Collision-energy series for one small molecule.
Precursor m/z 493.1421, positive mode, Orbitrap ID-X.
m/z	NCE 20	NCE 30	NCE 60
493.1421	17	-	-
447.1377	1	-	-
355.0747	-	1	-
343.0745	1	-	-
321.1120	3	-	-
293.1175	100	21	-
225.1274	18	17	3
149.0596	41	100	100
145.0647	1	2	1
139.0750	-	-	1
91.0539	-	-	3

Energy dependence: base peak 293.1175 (C19H17O3+) at low CE -> 149.0596 (C9H9O2+) at high CE.
{"adduct": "[M+H]+", "fragments": "293.1175 C19H17O3+; 225.1274 C16H17O+; 149.0596 C9H9O2+", "formula": "C26H24N2O6S", "smiles": "COC(=O)c1sc(N2C(=O)C(=O)C(=C(O)c3ccc(OC)c(C)c3)C2c2ccc(C)cc2)nc1C"}
